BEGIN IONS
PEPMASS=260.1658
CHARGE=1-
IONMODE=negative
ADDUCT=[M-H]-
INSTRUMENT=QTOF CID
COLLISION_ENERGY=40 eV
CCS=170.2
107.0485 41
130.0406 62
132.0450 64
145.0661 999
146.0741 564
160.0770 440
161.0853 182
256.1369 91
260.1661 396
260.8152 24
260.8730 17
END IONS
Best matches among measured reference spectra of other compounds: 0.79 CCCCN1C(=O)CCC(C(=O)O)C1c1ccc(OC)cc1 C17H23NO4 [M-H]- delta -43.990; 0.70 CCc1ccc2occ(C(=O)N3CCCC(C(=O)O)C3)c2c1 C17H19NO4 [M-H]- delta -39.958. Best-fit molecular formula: C16H23NO2. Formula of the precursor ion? C16H22NO2-. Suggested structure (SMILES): Oc1ccc2c(c1)C(NC1CCCCC1O)CCC2.
